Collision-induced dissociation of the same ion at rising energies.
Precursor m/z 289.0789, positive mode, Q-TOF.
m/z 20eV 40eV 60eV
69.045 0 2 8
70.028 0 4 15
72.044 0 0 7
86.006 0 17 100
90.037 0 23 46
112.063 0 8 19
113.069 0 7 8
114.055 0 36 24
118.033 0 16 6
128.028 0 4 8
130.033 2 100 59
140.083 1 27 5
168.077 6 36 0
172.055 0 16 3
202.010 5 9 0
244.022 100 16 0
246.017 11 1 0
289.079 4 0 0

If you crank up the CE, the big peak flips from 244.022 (C8H10N3O2S2+) to 86.006 (C3H4NS+).
- Which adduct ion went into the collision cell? [M+H]+
- Give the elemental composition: C10H16N4O2S2
- Any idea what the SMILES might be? CN(C)C(=O)CSc1nnc(N2CCOCC2)s1
